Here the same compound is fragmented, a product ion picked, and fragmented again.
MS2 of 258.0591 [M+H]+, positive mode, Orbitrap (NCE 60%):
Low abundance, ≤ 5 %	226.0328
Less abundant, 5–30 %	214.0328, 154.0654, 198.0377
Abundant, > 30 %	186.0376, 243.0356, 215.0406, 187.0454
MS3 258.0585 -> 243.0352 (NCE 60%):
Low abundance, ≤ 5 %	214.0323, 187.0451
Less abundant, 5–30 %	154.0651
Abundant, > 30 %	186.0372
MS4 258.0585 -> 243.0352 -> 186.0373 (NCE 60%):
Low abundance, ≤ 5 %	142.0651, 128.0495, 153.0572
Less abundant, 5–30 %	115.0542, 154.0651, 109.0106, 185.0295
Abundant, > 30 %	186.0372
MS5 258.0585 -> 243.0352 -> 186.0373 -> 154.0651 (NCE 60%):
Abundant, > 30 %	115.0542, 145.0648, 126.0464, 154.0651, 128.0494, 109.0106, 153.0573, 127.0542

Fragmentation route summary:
C14H12NO2S+ -(CH3)-> C13H9NO2S+
So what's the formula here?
C14H11NO2S
Class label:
Benzenoids > Phenols > Methoxyphenols
Canonical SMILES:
c1(-c2nc3ccccc3s2)ccc(O)c(OC)c1
